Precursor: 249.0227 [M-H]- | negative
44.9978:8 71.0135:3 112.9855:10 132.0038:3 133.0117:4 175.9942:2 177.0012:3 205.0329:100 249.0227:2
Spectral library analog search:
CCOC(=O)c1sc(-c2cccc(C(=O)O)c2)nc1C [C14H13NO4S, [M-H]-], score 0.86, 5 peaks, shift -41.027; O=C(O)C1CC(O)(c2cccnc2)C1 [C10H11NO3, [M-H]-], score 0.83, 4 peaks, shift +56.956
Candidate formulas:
C12H10O4S (0.0 ppm), C6H9F3O7 (-0.2 ppm), C15H7ClN2 (+0.8 ppm), C10H12F2OS2 (+0.9 ppm), C6H11N4O3PS (+4.1 ppm); 14 CHNOPSFCl formulas within 5 ppm
What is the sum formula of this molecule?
C12H10O4S
How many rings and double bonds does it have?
8
Compound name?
BENZO[B]THIOPHENE-2,6-DICARBOXYLIC ACID 2-ETHYL ESTER
Structural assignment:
CCOC(=O)c1cc2ccc(C(=O)O)cc2s1
Instrument:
Orbitrap ID-X
CE:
NCE 30
